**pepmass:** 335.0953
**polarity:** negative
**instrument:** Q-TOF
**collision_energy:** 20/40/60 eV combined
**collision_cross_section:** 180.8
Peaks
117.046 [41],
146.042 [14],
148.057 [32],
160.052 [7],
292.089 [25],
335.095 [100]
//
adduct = [M-H]-
formula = C18H13FN4O2
smiles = O=C(Cc1c[nH]c2cc(F)ccc12)Nc1ccc(-c2nnco2)cc1
